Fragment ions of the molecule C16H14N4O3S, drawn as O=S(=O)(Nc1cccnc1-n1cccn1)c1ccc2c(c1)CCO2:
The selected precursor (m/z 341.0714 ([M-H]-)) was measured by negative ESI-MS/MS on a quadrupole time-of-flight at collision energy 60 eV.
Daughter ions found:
63.963 6 "O2S-"
107.051 7 "C7H7O-"
116.050 7
118.044 18
119.050 12 "C8H7O-"
132.056 44
132.060 20
157.051 100 "C8H5N4-"
